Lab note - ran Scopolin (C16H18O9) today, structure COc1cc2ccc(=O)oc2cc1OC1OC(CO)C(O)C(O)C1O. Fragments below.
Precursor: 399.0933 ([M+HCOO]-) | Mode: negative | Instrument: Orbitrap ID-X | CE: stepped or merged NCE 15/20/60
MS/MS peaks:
191.035(100) <C10H7O4->; 176.011(40) <C9H4O4->; 44.998(27) <CHO2->; 148.016(4) <C8H4O3->
